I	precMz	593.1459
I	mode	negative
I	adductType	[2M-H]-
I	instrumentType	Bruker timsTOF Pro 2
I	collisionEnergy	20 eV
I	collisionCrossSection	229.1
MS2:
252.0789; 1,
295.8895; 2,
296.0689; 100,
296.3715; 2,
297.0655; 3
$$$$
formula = C14H16ClNO4
smiles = CC(C)C(NC(=O)C1Cc2cc(Cl)ccc2O1)C(=O)O
